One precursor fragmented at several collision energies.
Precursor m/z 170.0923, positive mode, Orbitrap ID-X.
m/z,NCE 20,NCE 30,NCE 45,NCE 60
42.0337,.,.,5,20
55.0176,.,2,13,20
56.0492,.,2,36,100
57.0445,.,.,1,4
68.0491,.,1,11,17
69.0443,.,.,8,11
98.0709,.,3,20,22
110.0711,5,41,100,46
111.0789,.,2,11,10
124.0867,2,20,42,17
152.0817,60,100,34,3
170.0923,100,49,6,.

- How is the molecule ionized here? [M+H]+
- what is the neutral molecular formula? C7H11N3O2
- Please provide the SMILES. Cc1nnc(CCC(=O)O)n1C
